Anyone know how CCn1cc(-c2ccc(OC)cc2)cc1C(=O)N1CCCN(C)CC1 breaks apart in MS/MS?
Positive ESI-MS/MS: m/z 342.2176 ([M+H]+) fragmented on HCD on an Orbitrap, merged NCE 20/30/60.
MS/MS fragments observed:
Peak m/z | 113.0706 | 141.1020 | 145.0645 | 157.0883 | 158.0724 | 169.0885 | 172.0755 | 173.0958 | 183.0803 | 185.0833 | 200.1067 | 228.1019 | 342.2178
Rel. Int. | 15 | 46 | 2 | 6 | 2 | 8 | 14 | 2 | 2 | 14 | 10 | 100 | 21
assignment | C5H9N2O+ | C7H13N2O+ | - | C11H11N+ | - | C12H11N+ | C11H10NO+ | - | C13H11O+ | C12H11NO+ | C13H14NO+ | C14H14NO2+ | C20H28N3O2+
